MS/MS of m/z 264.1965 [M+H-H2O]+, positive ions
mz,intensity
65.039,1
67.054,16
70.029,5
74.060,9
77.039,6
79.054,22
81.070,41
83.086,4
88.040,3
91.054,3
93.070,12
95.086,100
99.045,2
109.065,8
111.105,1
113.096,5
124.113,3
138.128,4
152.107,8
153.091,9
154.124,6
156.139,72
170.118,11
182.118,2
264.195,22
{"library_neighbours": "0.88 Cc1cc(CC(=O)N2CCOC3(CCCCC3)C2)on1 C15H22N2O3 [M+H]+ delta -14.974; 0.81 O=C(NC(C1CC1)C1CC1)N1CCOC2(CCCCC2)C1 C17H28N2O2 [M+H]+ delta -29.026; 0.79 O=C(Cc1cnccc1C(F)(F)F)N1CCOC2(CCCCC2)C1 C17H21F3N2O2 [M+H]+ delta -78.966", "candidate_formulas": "C16H27NO3 (+2.5 ppm), C11H28ClN5O (+5.5 ppm), C10H28N5O2P (+6.1 ppm), C14H24FN5 (-6.4 ppm); 8 CHNOPSFCl formulas within 10 ppm", "formula": "C16H27NO3", "fragments": "156.139 C9H18NO+, 95.086 C7H11+, 81.070 C6H9+", "smiles": "O=C(CCC1(O)CCC1)N1CCOC2(CCCCC2)C1", "instrument": "Bruker timsTOF Pro 2", "collision_energy": "40 eV", "ccs": "163.8"}
